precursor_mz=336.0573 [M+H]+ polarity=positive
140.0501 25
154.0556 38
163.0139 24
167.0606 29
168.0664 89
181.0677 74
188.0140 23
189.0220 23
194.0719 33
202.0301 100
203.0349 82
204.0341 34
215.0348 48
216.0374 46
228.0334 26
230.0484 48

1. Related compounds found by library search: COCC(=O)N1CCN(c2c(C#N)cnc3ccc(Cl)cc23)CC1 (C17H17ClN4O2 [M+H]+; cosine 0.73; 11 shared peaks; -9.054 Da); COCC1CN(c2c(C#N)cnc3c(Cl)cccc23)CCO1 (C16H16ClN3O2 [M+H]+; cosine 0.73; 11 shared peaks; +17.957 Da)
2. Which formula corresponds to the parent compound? C15H14ClN3O2S
3. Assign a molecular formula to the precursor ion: C15H15ClN3O2S+
4. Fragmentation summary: 230.0484 C12H9ClN3+, 228.0334 C12H7ClN3+, 194.0719 C12H8N3+, 189.0220 C10H6ClN2+, 167.0606 C11H7N2+
5. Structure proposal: CC1CN(c2c(C#N)cnc3ccc(Cl)cc23)CCS1(=O)=O
6. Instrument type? Bruker timsTOF Pro 2
7. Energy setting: 60 eV
8. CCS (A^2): 178.2
